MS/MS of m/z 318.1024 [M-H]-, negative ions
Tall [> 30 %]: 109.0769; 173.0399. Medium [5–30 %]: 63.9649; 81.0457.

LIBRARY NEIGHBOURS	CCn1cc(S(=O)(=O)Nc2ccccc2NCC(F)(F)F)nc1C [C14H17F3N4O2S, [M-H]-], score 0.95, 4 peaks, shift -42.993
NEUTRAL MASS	319.1103
CANDIDATE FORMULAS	C14H17N5O2S (-1.9 ppm), C15H23Cl2NO2 (-2.8 ppm), C11H19Cl2N7 (+5.6 ppm), C10H19F2NO8 (+5.7 ppm), C9H23ClFN5S2 (+9.2 ppm); 54 CHNOPSFCl formulas within 10 ppm
FORMULA	C14H17N5O2S
FRAGMENTS	109.0769 C6H9N2-; 81.0457 C4H5N2-
GROUPS	aniline nitrogen; sulfonamide; benzene ring; imidazole
SMILES	CCn1cc(S(=O)(=O)Nc2ccc3[nH]c(C)nc3c2)nc1C
INSTRUMENT	Bruker timsTOF Pro 2
COLLISION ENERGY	40 eV
CCS	165.2
